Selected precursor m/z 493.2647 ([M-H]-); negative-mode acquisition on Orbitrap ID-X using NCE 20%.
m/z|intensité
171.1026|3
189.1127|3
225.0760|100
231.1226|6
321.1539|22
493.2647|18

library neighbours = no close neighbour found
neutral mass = 494.2727
formula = C23H42O11
smiles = CCC(C)C(CC(O)CC(=O)O)OC(=O)CC(O)CC(OC1OC(CO)C(O)C1O)C(C)CC
